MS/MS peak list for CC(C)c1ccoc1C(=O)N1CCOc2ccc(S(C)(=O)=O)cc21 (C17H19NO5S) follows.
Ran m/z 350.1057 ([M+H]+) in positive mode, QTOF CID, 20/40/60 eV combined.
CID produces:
ABUNDANT: m/z 137.060 [C8H9O2+],212.038 [C9H10NO3S+],240.033 [C10H10NO4S+],350.107 [C17H20NO5S+]
LESS ABUNDANT: m/z 91.055 [C7H7+],109.029,109.065 [C7H9O+],133.053 [C8H7NO+]
